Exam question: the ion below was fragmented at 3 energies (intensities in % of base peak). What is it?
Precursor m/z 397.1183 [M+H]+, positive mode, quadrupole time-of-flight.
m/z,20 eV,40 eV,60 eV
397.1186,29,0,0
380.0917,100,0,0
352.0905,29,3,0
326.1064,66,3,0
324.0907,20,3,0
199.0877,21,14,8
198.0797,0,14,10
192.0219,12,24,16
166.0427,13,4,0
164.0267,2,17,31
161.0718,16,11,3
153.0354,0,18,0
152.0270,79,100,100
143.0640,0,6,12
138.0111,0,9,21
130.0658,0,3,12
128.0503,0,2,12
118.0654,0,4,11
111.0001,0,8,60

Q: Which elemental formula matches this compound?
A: C19H17ClN6O2
Q: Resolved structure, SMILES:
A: Cc1c(C(=O)Nc2ccc3c(c2)N(C(N)=O)CC3)nnn1-c1ccccc1Cl
